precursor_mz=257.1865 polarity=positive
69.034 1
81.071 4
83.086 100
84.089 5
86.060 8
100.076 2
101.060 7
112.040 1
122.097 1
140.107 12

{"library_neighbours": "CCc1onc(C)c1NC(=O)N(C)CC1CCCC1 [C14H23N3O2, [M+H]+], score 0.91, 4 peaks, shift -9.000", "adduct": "[M+H]+", "neutral_mass": "256.1787", "candidate_formulas": "C13H24N2O3 (+2.1 ppm), C11H21FN6 (-7.6 ppm), C13H24F4 (-8.5 ppm)", "formula": "C13H24N2O3", "smiles": "COC(=O)CCCNC(=O)N(C)C1CCCCC1", "instrument": "Bruker timsTOF Pro 2", "collision_energy": "40 eV", "ccs": "163.9"}
